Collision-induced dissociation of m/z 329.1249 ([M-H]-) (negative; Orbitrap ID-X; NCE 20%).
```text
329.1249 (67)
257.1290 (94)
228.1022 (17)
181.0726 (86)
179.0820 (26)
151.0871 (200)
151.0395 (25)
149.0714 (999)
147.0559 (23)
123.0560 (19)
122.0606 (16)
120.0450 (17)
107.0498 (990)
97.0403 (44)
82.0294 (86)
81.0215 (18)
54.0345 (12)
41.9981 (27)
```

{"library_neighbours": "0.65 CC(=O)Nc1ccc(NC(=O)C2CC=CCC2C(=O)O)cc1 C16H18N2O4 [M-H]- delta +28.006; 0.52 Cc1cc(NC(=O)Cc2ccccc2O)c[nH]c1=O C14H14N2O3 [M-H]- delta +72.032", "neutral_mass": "330.1328", "formula": "C16H18N4O4", "diagnostic_ions": "41.9981 = cyanate", "smiles": "O=C(O)Cn1cc(C(=O)N2CCC(OCc3ccccc3)C2)nn1"}
